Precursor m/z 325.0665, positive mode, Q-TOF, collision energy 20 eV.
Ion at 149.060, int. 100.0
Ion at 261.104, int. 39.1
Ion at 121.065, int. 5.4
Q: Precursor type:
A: [M+H]+
Q: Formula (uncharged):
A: C14H13FN2O4S
Q: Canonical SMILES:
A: COC(=O)c1ccc(CS(=O)(=O)Nc2ncccc2F)cc1
